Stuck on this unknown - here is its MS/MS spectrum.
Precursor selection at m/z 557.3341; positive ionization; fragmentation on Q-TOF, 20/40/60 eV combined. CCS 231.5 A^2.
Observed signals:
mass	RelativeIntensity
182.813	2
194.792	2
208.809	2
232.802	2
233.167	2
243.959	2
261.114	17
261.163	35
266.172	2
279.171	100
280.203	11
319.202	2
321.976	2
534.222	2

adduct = [2M+H]+
formula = C15H22N2O3
smiles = CC1(C)CN(C(=O)c2onc3c2CCCC3)CCC1O
